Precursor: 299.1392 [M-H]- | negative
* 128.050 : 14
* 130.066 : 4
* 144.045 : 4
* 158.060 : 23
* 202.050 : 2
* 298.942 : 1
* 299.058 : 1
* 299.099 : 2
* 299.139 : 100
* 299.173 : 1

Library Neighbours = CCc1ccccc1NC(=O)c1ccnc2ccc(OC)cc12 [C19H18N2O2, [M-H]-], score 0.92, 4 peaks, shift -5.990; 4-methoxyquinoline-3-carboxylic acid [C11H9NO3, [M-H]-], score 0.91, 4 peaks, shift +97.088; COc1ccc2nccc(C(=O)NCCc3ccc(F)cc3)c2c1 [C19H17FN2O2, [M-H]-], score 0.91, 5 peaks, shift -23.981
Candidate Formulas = C12H20F4N2O2 (+1.3 ppm), C17H20N2O3 (-3.1 ppm), C11H25ClN2O5 (+4.3 ppm), C10H25N2O6P (+4.8 ppm); 15 CHNOPSFCl formulas within 5 ppm
Formula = C17H20N2O3
Fragments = 158.060 C10H8NO-, 130.066 C9H8N-, 128.050 C9H6N-
Smiles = COc1ccc2nccc(C(=O)NCC3CCOCC3)c2c1
Instrument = Orbitrap ID-X
Collision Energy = NCE 20
